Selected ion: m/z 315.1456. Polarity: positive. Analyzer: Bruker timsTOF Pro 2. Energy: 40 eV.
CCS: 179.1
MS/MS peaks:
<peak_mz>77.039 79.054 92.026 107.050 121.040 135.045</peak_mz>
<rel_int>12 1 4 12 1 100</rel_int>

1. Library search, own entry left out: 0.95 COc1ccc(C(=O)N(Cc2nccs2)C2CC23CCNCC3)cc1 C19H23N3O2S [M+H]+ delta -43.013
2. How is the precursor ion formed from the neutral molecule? [M+H]+
3. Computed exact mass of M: 314.1379
4. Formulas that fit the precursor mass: C16H18N4O3 (+1.4 ppm), C12H26O7S (-5.1 ppm), C11H27ClN4S2 (+5.6 ppm), C14H15FN8 (-6.5 ppm), C9H23N4O6P (+8.9 ppm); 41 CHNOPSFCl formulas within 10 ppm
5. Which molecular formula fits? C16H18N4O3
6. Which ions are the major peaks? 135.045 C8H7O2+; 107.050 C7H7O+; 92.026 C4H2N3+; 77.039 C6H5+
7. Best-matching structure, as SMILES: COc1ccc(C(=O)NCCNC(=O)c2cncnc2C)cc1
8. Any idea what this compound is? N-{2-[(4-methoxyphenyl)formamido]ethyl}-4-methylpyrimidine-5-carboxamide
